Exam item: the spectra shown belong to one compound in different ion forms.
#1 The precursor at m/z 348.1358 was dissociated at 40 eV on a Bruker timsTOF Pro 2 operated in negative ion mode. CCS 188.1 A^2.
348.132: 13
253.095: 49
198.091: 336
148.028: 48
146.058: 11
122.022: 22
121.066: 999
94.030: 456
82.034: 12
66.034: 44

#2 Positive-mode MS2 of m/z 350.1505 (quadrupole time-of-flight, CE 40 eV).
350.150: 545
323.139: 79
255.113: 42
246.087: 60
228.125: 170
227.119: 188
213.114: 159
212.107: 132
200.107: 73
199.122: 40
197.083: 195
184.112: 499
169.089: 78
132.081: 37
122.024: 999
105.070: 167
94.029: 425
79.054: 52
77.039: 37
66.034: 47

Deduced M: 349.1431 from 348.1358 as [M-H]-; 349.1432 from 350.1505 as [M+H]+.
Formula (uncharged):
C20H19N3O3
Major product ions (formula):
from the [M-H]- precursor, 198.091 C13H12NO-, 148.028 C7H4N2O2-, 121.066 C8H9O-, 94.030 C5H4NO-, 66.034 C4H4N-
What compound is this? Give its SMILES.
Cc1cccc(Oc2cc(CNC(=O)c3cc[nH]c(=O)c3)ccn2)c1C
Can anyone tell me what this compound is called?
N-{[2-(2,3-dimethylphenoxy)pyridin-4-yl]methyl}-2-oxo-1,2-dihydropyridine-4-carboxamide
